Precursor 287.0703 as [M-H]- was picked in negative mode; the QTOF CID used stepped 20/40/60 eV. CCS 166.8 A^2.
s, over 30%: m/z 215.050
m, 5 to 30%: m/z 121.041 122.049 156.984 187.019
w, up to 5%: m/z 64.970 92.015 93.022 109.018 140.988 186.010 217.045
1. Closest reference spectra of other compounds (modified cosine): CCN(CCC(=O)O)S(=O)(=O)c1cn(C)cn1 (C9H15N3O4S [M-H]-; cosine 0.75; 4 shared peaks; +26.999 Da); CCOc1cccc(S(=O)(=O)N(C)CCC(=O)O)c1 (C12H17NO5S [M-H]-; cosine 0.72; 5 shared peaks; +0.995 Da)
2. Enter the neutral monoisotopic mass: 288.0780
3. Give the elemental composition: C11H16N2O5S
4. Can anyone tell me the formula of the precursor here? C11H15N2O5S-
5. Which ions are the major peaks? 215.050 C8H11N2O3S-; 187.019 C6H7N2O3S-; 156.984 C5H3NO3S-; 93.022 C5H3NO-
6. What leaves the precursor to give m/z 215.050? C3H4O2
7. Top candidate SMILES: CCOc1ccc(S(=O)(=O)N(C)CCC(=O)O)cn1
